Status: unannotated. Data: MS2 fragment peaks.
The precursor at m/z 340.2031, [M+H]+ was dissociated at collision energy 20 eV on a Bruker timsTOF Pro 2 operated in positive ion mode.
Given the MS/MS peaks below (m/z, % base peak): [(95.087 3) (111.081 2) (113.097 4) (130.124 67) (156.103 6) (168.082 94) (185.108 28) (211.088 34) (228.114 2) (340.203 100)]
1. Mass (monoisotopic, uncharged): 339.1947
2. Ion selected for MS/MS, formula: C20H26N3O2+
3. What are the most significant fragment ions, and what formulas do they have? 211.088 C13H11N2O+, 168.082 C12H10N+, 130.124 C7H16NO+
4. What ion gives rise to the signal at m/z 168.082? C12H10N+
5. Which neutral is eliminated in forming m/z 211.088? C7H15NO
6. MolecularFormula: C20H25N3O2
7. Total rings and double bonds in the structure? 10
8. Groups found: urea; benzene ring; pyridine
9. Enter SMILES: O=C(NCCC1CCCCO1)NCc1ccc(-c2cccnc2)cc1
